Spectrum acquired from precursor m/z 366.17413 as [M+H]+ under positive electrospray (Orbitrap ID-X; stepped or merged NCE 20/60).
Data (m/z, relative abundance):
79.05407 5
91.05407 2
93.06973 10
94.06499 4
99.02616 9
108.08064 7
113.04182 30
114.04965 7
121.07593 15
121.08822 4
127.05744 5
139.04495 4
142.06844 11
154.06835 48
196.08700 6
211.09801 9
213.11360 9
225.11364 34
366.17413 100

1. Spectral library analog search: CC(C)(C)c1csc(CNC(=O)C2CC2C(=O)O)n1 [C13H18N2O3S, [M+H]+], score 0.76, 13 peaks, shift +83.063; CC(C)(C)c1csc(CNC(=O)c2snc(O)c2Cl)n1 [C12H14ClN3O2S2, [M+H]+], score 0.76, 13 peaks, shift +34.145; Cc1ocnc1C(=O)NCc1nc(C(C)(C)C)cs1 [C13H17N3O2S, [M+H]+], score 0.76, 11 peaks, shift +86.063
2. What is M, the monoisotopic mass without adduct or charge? 365.1674
3. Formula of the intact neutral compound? C20H23N5S
4. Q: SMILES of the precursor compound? CC(C)(C)c1csc(CNc2nc(-c3cccnc3)nc3c2CCC3)n1
